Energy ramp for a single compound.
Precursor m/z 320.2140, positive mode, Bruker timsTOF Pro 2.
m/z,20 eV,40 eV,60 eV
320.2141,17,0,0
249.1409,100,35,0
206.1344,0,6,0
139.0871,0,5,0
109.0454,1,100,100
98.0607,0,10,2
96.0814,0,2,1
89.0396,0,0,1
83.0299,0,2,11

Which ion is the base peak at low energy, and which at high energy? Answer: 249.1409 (C14H18FN2O+) and 109.0454 (C7H6F+), respectively.
adduct	[M+H]+
fragments	249.1409 C14H18FN2O+; 109.0454 C7H6F+
formula	C18H26FN3O
smiles	O=C(NCC1CCN(Cc2ccccc2F)CC1)N1CCCC1
name	N-({1-[(2-fluorophenyl)methyl]piperidin-4-yl}methyl)pyrrolidine-1-carboxamide
